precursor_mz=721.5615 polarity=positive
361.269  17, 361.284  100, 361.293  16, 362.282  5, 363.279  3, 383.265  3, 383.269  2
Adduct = [2M+H]+
Neutral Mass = 360.2777
Formula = C22H36N2O2
Fragments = 361.284 C22H37N2O2+
Instrument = Bruker timsTOF Pro 2
Collision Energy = 20 eV
Ccs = 283.3
